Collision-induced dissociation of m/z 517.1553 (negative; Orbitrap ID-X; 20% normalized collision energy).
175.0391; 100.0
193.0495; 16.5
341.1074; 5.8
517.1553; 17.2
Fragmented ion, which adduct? [M-H]-
Elemental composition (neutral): C22H30O14
What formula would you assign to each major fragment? 341.1074 C12H21O11-, 193.0495 C10H9O4-, 175.0391 C10H7O3-
What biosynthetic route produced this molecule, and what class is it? Shikimates and Phenylpropanoids > Phenylpropanoids (C6-C3)
Structural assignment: COc1cc(C=CC(=O)OC2C(O)C(CO)OC2(CO)OC2OC(CO)C(O)C(O)C2O)ccc1O
Identified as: Sibiricose A5
